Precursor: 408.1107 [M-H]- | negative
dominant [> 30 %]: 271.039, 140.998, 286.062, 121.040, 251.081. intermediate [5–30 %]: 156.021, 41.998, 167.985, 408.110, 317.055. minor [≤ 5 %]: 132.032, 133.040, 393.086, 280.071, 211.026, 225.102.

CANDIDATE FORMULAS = C22H20ClN3O3 (-3.3 ppm), C15H25ClF4NO3P (-4.1 ppm), C13H21FN5O7P (+4.2 ppm), C14H29ClFNO5S2 (+4.9 ppm); 90 CHNOPSFCl formulas within 5 ppm
FORMULA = C22H20ClN3O3
FRAGMENTS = 251.081 C15H11N2O2-; 121.040 C6H5N2O-; 41.998 CNO-
DIAGNOSTIC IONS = 41.998 = cyanate
SMILES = COc1ccc(NC(=O)C(Cc2ccccc2)NC(=O)c2cccnc2)cc1Cl
INSTRUMENT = Orbitrap ID-X
COLLISION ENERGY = NCE 30%
